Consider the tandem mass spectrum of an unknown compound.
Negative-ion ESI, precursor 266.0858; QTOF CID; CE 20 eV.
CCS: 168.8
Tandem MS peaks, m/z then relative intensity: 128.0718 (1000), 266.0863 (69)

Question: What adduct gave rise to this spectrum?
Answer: [M-H]-
Question: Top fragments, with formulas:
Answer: 128.0718 C6H10NO2-
Question: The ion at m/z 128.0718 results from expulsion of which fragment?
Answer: C7H6OS
Question: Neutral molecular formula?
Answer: C13H17NO3S
Question: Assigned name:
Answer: 3-cyclopropyl-2-[2-(5-methylthiophen-2-yl)acetamido]propanoic acid
Question: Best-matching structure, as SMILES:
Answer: Cc1ccc(CC(=O)NC(CC2CC2)C(=O)O)s1
